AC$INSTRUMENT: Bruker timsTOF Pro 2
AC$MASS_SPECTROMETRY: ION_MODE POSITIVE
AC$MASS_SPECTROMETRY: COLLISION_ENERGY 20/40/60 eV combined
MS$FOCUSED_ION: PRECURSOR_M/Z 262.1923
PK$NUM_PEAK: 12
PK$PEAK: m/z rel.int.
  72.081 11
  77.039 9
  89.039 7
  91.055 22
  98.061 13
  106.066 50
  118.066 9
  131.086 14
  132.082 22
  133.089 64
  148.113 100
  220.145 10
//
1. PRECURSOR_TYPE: [M+H]+
2. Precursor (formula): C15H24N3O+
3. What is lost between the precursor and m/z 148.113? C5H10N2O
4. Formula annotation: C15H23N3O
5. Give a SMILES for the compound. C=CCN(C)C(=O)NCc1cccc(NC(C)C)c1
